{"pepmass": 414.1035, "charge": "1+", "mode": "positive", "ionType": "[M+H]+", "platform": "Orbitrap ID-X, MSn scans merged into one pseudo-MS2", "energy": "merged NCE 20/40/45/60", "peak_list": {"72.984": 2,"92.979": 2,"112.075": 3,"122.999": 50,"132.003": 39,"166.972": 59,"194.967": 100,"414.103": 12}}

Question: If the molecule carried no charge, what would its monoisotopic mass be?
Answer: 413.0965
Question: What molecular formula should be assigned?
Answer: C21H20ClN3O2S
Question: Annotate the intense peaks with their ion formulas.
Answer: 194.967 C9H4ClOS+, 166.972 C8H4ClS+, 132.003 C8H4S+
Question: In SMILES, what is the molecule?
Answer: CC(=O)N1CCN(c2ccccc2NC(=O)c2sc3ccccc3c2Cl)CC1
Question: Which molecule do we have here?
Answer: N-[2-(4-acetyl-1-piperazinyl)phenyl]-3-chloro-1-benzothiophene-2-carboxamide
